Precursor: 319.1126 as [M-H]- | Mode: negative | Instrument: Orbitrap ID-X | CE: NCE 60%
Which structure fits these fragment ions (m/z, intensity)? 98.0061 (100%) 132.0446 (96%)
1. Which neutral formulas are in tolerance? C16H20N2O3S (+1.3 ppm), C13H18F6O2 (-3.8 ppm), C11H21ClN6OS (+4.0 ppm), C21H17FO2 (-4.3 ppm); 29 CHNOPSFCl formulas within 5 ppm
2. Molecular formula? C16H20N2O3S
3. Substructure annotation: alcohol, urea, benzene ring, thiophene
4. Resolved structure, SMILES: Cc1ccc(C(CNC(=O)Nc2cccs2)OCCO)cc1
